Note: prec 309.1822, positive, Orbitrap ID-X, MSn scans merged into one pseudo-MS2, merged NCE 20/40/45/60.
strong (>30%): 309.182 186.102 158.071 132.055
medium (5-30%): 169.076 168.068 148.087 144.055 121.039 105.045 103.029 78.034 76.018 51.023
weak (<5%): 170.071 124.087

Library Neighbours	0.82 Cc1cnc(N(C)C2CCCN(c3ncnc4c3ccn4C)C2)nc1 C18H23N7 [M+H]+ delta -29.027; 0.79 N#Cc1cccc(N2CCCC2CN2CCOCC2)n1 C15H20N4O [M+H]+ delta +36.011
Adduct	[M+H]+
Candidate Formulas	C17H20N6 (-0.1 ppm), C14H29O5P (-1.1 ppm), C16H30ClFS (+2.7 ppm), C14H26F2N2OS (+5.0 ppm); 13 CHNOPSFCl formulas within 5 ppm
Formula	C17H20N6
Precursor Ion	C17H21N6+
Fragments	186.102 C11H12N3+, 158.071 C9H8N3+, 132.055 C7H6N3+
Smiles	Cc1cnc(N(C)C2CCCN(c3ncccc3C#N)C2)nc1
